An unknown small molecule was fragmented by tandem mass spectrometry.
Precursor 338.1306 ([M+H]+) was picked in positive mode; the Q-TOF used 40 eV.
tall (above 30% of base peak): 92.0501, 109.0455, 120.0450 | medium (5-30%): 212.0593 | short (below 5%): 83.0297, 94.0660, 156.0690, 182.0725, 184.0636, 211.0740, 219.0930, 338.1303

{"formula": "C19H16FN3O2", "groups": "amide, benzene ring, pyridine, aryl fluoride", "smiles": "Cc1ncccc1C(=O)Nc1cccn(Cc2ccc(F)cc2)c1=O"}
